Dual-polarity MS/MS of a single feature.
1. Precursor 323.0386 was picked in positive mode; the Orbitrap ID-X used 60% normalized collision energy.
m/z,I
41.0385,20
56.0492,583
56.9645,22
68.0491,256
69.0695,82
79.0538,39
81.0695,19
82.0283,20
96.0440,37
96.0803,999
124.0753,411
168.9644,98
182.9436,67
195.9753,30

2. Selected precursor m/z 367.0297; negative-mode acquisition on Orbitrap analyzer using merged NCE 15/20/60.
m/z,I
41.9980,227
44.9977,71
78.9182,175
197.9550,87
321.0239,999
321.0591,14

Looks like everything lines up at 322.0313 from 323.0386 as [M+H]+, 322.0315 from 367.0297 as [M+HCOO]- neutral.
1. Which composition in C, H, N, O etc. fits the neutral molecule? C14H15BrN2O2
2. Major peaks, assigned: from the [M+H]+ precursor, 182.9436 C7H4BrO+; 124.0753 C7H10NO+; 96.0803 C6H10N+; 68.0491 C4H6N+; 56.0492 C3H6N+
3. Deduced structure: C1C(=O)N(C2CC2)CC1NC(=O)c1ccc(Br)cc1
